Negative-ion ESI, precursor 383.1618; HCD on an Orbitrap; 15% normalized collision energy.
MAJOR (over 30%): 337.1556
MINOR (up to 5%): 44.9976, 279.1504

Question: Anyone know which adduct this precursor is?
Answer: [M+HCOO]-
Question: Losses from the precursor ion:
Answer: CH2O2 (formic acid from the adduct) to 337.1556
Question: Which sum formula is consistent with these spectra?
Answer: C20H22N2O3
Question: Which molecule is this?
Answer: N-(2-methyl-5-{[(2-methylphenoxy)acetyl]amino}phenyl)cyclopropanecarboxamide
Question: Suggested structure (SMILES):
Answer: O(CC(=O)Nc1ccc(C)c(NC(=O)C2CC2)c1)c1ccccc1C
